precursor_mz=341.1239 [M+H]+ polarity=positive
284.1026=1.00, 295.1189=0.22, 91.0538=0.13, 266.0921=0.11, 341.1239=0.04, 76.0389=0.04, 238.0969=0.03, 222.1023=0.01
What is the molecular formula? C17H16N4O4. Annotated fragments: 295.1189 C16H15N4O2+; 266.0921 C15H12N3O2+; 91.0538 C7H7+. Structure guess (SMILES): O=C(O)CNC(=O)c1c(=O)cc(CCc2ccccc2)n2[nH]cnc12. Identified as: Enarodustat. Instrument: Orbitrap ID-X. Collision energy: NCE 30%.
